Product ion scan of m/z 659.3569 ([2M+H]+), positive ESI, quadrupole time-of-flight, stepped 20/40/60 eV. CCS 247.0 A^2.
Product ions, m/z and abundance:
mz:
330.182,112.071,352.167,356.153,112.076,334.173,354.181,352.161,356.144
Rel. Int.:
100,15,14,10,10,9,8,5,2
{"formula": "C18H23N3O3", "fragments": "330.182 C18H24N3O3+; 112.076 C6H10NO+", "groups": "amide; benzene ring; piperidine", "smiles": "CCCC(=O)N1CCC(C(=O)NCc2noc3ccccc23)CC1"}
